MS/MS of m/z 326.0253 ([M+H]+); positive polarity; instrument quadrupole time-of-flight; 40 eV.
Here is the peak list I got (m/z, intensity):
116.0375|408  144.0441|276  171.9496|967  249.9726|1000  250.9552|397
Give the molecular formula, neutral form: C11H12BrN5O2
Proposed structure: CC(CO)NC(=O)c1ccc(-n2cc(Br)cn2)nn1
